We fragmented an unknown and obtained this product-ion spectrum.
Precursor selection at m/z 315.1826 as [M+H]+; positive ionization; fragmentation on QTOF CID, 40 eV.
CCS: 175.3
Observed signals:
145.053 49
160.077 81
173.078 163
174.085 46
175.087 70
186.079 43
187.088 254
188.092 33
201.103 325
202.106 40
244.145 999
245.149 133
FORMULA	C17H22N4O2
SMILES	CCNC(=O)N1CCN(c2ccnc3ccc(OC)cc23)CC1
